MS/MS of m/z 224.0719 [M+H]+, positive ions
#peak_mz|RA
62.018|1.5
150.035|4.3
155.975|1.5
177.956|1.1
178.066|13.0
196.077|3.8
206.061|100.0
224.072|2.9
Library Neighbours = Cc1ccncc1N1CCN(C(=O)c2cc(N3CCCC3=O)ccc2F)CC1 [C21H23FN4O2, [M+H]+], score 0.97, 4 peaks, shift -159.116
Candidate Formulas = C11H10FNO3 (+0.7 ppm), C7H9N7S (+2.7 ppm), C8H11F2NO4 (-4.4 ppm); 6 CHNOPSFCl formulas within 5 ppm
Formula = C11H10FNO3
Rdbe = 7
Smiles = O=C(O)c1cc(N2CCCC2=O)ccc1F
Name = 2-fluoro-5-(2-oxopyrrolidin-1-yl)benzoic acid
Instrument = Orbitrap ID-X
Collision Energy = 30% (normalized)
